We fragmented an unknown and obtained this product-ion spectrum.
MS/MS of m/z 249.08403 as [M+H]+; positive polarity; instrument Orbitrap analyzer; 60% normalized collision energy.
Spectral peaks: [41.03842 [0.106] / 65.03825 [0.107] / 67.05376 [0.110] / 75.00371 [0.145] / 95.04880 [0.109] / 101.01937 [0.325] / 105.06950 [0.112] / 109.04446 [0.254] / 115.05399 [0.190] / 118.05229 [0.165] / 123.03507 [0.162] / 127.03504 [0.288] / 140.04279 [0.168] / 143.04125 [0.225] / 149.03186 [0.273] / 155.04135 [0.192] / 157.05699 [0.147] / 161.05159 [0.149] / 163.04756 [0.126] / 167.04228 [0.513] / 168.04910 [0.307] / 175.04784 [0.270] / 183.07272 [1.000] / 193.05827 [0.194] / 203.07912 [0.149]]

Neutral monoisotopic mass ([M+H]+): 249.08403 - 1.0073 = 248.0768 Da
9 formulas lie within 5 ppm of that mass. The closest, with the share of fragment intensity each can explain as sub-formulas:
C8H16N4OS2 +0.8 ppm, 73%
C10H11F3N2O2 -2.1 ppm, 97%
C13H10F2N2O +2.6 ppm, 74%
C11H15F2O2P -4.1 ppm, 94%
C7H12N4O6 +4.3 ppm, 71%
m/z 118.05229 is explained by C10H11F3N2O2 as C7H6N2+; no subformula of C11H15F2O2P matches it.
Preferred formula C10H11F3N2O2 -- -2.1 ppm, RDBE 5, strongest fragment support.
My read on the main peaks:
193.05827 C7H8F3N2O+, loss of C3H4O
183.07272 C9H9F2N2+, loss of CH3FO2
175.04784 C7H6F3N2+, loss of C3H6O2
168.04910 C8H6F2N2+, loss of C2H6FO2
167.04228 C5H6F3N2O+, loss of C5H6O
149.03186 C5H4F3N2+, loss of C5H8O2
143.04125 C6H5F2N2+, loss of C4H7FO2
Fragment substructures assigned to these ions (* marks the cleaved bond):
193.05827 *C(=O)C(C)n1nc(C(F)(F)F)cc1*
175.04784 *n1nc(C(F)(F)F)cc1C1CC1
Formula C10H11F3N2O2 - structure CC(C(=O)O)n1nc(C(F)(F)F)cc1C1CC1.
